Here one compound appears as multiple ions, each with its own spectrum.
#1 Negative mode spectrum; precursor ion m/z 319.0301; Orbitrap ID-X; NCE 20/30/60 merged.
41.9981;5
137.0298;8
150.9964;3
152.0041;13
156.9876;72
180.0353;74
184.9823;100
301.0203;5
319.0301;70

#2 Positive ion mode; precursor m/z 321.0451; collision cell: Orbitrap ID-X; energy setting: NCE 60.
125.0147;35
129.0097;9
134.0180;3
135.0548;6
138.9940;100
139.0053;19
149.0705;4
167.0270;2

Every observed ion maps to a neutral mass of 320.0374 from 319.0301 as [M-H]-, 320.0378 from 321.0451 as [M+H]+.
formula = C15H13ClN2O2S
fragments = from the [M+H]+ precursor, 138.9940 C7H4ClO+; 135.0548 C7H7N2O+; 134.0180 C8H6S+; 125.0147 C7H6Cl+
smiles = O=C(CSc1nc(=O)[nH]c2c1CCC2)c1ccc(Cl)cc1
